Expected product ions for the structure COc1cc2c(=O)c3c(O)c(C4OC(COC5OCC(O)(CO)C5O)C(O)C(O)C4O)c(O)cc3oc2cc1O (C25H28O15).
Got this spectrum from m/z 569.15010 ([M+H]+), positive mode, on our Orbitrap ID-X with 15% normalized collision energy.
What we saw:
Dominant [30-100%]: m/z 317.06567 [C16H13O7+] / 419.09753 [C20H19O10+] / 437.10742 [C20H21O11+]
Intermediate [5-30%]: m/z 371.07593 [C19H15O8+] / 341.06564 [C18H13O7+] / 401.08560 [C20H17O9+] / 383.07629 [C20H15O8+] / 287.05600 [C15H11O6+] / 115.03888 [C5H7O3+] / 133.04961 [C5H9O4+] / 569.14764 [C25H29O15+]
Minor [0-5%]: m/z 275.05377 [C14H11O6+] / 87.04409 [C4H7O2+]
